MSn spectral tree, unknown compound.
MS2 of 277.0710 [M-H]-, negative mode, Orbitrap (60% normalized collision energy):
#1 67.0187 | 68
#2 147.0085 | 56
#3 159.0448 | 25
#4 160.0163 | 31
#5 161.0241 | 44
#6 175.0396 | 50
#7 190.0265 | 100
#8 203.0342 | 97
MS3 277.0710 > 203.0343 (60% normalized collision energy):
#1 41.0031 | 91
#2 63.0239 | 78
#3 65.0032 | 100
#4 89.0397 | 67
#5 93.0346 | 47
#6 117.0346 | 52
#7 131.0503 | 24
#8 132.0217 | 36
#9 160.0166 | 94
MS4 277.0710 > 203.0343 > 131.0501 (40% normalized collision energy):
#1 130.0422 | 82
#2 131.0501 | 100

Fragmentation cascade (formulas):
C14H13O6- -(C3H6O2)-> C11H7O4- -(C2O3)-> C9H7O-
Q: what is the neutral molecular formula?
C14H14O6
Class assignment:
1-benzopyrans
Assigned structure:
c1(=O)cc(CCC(=O)O)oc2cc(OC)cc(OC)c12
Annotated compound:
3-(5,7-dimethoxy-4-oxochromen-2-yl)propanoic acid
